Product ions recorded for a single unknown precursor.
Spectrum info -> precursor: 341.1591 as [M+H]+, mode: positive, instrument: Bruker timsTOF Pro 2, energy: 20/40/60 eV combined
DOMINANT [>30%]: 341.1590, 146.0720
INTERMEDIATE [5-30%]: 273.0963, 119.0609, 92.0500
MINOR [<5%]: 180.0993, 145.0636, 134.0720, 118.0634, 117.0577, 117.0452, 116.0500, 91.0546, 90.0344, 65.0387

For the [M+H]+ case the neutral comes to 341.1591 - 1.0073 = 340.1518 Da.
50 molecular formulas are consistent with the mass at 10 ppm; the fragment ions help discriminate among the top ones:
C16H19F3N4O +2.1 ppm, 100%
C14H16N10O +2.8 ppm, 100%
C14H24N6S2 +4.2 ppm, 100%
C18H20N4O3 -5.0 ppm, 100%
Coverage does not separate C16H19F3N4O from C14H16N10O; the formula is C16H19F3N4O (+2.1 ppm, RDBE 8).
Product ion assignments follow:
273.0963 C11H12F3N4O+, loss of C5H8
118.0634 C8H8N+, loss of C8H12F3N3O
92.0500 C6H6N+, loss of C10H14F3N3O
The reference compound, Cc1cnc2c(cnn2CC(=O)N(CC(F)(F)F)C2CCCC2)c1, has the formula C16H19F3N4O.
